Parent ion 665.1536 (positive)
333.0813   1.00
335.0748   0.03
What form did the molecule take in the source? [2M+H]+. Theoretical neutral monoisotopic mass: 332.0743. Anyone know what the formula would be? C15H13FN4O2S. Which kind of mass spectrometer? Bruker timsTOF Pro 2. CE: 20 eV. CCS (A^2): 238.4.
